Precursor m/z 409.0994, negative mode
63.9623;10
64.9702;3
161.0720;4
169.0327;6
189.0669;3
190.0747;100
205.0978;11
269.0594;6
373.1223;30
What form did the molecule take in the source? [M+Cl]-. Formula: C19H22N2O4S. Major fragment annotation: 373.1223 C19H21N2O4S-; 269.0594 C11H13N2O4S-; 205.0978 C11H13N2O2-; 190.0747 C10H10N2O2-; 63.9623 O2S-. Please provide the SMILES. COc1ccc(NS(=O)(=O)CCc2ccccc2)cc1N1CCCC1=O. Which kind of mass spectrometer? Orbitrap ID-X, MSn scans merged into one pseudo-MS2. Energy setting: merged NCE 15/20/40/60.
